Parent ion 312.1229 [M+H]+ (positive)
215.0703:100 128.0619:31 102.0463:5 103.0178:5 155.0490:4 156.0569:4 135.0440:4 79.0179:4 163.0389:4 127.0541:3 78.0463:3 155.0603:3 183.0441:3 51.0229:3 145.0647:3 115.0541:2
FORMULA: C18H17NO4
FRAGMENTS: 215.0703 C13H11O3+, 128.0619 C10H8+, 103.0178 C7H3O+
GROUPS: ester, methoxy, secondary amine, benzene ring, furan
NAME: methyl 4-(5-{[(2-furylmethyl)amino]methyl}-2-furyl)benzoate
SMILES: COC(=O)c1ccc(-c2ccc(CNCc3ccco3)o2)cc1
INSTRUMENT: Orbitrap ID-X, MSn scans merged into one pseudo-MS2
COLLISION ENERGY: merged NCE 20/30/40/60
